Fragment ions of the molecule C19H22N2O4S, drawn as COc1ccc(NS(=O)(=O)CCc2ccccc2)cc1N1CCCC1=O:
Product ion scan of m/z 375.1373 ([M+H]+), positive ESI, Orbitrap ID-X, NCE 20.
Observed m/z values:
105.0697(0.05) = C8H9+|191.0816(0.03) = C10H11N2O2+|205.0972(0.31) = C11H13N2O2+|206.1051(0.22) = C11H14N2O2+|207.1128(0.03) = C11H15N2O2+|311.1758(0.03)|375.1370(1.00) = C19H23N2O4S+
